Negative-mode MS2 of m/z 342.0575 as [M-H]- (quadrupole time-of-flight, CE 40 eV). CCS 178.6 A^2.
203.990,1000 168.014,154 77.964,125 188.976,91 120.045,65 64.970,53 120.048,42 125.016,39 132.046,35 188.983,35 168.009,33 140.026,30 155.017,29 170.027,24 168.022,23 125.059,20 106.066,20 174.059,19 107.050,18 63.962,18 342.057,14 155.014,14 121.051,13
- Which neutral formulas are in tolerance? C15H18ClNO4S (+0.8 ppm), C9H10F5N7S (+2.7 ppm), C13H14FN3O5S (+2.8 ppm), C11H17ClF2N3O3P (-4.8 ppm), C11H22NO5PS2 (-8.5 ppm); 100 CHNOPSFCl formulas within 10 ppm
- Empirical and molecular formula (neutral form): C15H18ClNO4S
- Which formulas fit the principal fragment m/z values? 203.990 C7H7ClNO2S-, 168.014 C7H6NO2S-, 120.045 C7H6NO-, 77.964 NO2S-, 64.970 HO2S-
- Can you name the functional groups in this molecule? carboxylic acid; sulfonamide; benzene ring; piperidine; aryl chloride
- Best-matching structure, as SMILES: Cc1cccc(Cl)c1S(=O)(=O)N1CCC2(CC1)CC2C(=O)O
- Annotated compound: 6-(2-chloro-6-methylbenzenesulfonyl)-6-azaspiro[2.5]octane-1-carboxylic acid
